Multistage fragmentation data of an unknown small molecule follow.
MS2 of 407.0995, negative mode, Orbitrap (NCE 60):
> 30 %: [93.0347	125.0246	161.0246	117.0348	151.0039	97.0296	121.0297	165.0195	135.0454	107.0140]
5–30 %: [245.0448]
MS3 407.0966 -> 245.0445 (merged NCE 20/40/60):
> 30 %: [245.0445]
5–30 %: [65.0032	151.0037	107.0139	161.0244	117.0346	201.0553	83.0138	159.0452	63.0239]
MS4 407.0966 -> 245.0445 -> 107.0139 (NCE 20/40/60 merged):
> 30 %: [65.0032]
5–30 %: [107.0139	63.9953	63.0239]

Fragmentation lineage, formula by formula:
C19H19O10- -(C6H10O5)-> C13H9O5- -(C7H6O3)-> C6H3O2-
{"adduct": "[M-H]-", "formula": "C19H20O10", "np_class": "Polyketides / Phloroglucinols", "name": "Iriflophenone 3-C-glucoside", "smiles": "O=C(c1ccc(O)cc1)c1c(O)cc(O)c(C2OC(CO)C(O)C(O)C2O)c1O", "reported_from": "Aquilaria sinensis"}
